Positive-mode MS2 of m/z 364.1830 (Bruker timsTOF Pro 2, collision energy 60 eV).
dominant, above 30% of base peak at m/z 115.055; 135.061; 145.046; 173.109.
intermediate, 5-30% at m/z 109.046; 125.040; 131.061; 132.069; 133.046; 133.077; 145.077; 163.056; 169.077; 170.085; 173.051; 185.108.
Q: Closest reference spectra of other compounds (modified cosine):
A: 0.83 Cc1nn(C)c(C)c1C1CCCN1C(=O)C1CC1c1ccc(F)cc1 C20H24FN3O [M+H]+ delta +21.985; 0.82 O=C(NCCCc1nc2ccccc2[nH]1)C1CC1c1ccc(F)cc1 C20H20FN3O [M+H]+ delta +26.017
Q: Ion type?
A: [M+H]+
Q: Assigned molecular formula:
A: C22H22FN3O
Q: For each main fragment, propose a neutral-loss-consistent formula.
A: 145.046 C10H6F+, 135.061 C9H8F+, 133.046 C9H6F+
Q: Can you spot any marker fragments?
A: 109.046 = fluorobenzyl
Q: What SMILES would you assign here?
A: O=C(C1CC1c1ccc(F)cc1)N1CCCC(c2nc3ccccc3[nH]2)C1
